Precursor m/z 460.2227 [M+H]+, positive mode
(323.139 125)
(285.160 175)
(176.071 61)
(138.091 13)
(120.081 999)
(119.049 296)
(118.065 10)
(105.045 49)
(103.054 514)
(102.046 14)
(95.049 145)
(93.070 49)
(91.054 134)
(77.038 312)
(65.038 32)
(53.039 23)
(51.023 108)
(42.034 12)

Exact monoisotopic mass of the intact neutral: 459.2158. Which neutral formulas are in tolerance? C27H29N3O4 (-0.8 ppm), C20H34F4NO4P (-1.6 ppm), C18H37NO10S (+3.5 ppm); 76 CHNOPSFCl formulas within 5 ppm. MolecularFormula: C27H29N3O4. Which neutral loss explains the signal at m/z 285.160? C10H9NO2. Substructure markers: 120.081 = phenylalanine immonium; 91.054 = benzyl/tropylium; 77.038 = phenyl. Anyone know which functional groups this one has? amide, benzene ring. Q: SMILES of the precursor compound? CCOc1ccc(NC(=O)C(Cc2ccccc2)NC(=O)CNC(=O)c2ccc(C)cc2)cc1. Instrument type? Orbitrap ID-X, MSn scans merged into one pseudo-MS2. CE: NCE 15/20/40/60 merged.
